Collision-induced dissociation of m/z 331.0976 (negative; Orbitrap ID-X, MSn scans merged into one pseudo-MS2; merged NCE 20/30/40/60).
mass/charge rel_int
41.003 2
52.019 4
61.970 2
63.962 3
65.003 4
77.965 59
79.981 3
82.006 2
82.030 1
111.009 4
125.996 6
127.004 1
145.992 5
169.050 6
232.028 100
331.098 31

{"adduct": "[M-H]-", "candidate_formulas": "C12H18FN4O4P (-0.3 ppm), C9H17ClN10S (+0.6 ppm), C13H20N2O6S (+2.0 ppm), C16H19F3O2S (-2.7 ppm), C22H17FS (+4.1 ppm); 42 CHNOPSFCl formulas within 5 ppm", "formula": "C13H20N2O6S", "fragments": "232.028 C8H10NO5S-; 145.992 C4H4NO3S-; 111.009 C5H3O3-; 77.965 NO2S-; 65.003 C4HO-", "smiles": "CCCCNC(=O)NS(=O)(=O)c1ccc(C(=O)OC(C)C)o1"}
